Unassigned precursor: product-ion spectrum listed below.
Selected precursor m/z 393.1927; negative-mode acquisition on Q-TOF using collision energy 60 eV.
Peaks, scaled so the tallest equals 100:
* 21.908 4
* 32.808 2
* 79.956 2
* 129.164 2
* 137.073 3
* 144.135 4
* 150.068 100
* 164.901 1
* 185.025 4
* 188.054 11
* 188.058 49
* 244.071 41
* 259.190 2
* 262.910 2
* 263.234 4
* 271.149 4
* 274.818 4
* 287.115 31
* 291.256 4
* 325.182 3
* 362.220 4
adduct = [M-H]-
formula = C22H26N4O3
smiles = CCn1c(=O)[nH]c2cc(C(=O)NCC(Cc3ccccc3)N(C)C)ccc2c1=O
